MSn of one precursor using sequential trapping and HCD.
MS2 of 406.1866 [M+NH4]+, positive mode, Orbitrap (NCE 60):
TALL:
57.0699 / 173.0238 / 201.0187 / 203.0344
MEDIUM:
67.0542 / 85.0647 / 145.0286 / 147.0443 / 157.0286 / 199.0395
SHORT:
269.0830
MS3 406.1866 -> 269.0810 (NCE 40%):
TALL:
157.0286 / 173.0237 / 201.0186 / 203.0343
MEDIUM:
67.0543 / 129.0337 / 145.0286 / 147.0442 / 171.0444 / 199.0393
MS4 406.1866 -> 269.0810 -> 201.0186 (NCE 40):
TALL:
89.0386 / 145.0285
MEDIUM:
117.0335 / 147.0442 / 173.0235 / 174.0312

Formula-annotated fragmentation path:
C21H28NO7+ -(C5H15NO3)-> C16H13O4+ -(C5H8)-> C11H5O4+
{"formula": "C21H24O7", "class": "Furanocoumarins", "smiles": "CC(C)CC(=O)OC(COc1c2occc2cc2ccc(=O)oc12)C(C)(C)O", "name": "Heraclenol 2'-O-isovalerate"}
